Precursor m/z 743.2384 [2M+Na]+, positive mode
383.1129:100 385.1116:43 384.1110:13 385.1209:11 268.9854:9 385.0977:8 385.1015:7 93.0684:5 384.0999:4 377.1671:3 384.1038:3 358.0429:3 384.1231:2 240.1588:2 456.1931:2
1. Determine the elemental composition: C19H21ClN2O3
2. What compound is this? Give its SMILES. C1CN(C(=O)C(C)(C)c2ccccc2)CCN1C(=O)c1ccc(Cl)o1
3. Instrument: Bruker timsTOF Pro 2
4. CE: 40 eV
5. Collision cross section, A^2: 258.1
